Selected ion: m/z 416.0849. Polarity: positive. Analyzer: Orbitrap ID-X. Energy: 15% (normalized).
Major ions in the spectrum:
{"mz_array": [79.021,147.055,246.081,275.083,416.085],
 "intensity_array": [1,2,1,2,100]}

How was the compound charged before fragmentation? [M+H]+. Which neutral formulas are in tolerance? C12H16F3N5O6S (+0.7 ppm), C18H17N5O3S2 (+0.8 ppm), C15H10FN9O5 (-3.1 ppm), C20H15ClF5NO (+3.4 ppm), C12H19FN3O10P (-3.8 ppm); 121 CHNOPSFCl formulas within 5 ppm. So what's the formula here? C18H17N5O3S2. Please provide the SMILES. CCc1nnc2sc(-c3ccc(OC)c(NS(=O)(=O)c4ccccc4)c3)nn12.
